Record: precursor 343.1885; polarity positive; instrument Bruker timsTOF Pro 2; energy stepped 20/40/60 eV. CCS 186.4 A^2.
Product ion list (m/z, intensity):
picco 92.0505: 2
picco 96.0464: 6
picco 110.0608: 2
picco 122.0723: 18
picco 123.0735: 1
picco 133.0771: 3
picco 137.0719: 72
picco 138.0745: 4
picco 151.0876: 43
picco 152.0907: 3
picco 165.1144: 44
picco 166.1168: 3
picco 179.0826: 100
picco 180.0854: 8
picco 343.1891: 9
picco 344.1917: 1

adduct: [M+H]+
precursor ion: C17H23N6O2+
formula: C17H22N6O2
rdbe: 10
smiles: n1cccnc1N1CCN(C(=O)CCc2c(C)nc(C)[nH]c2=O)CC1
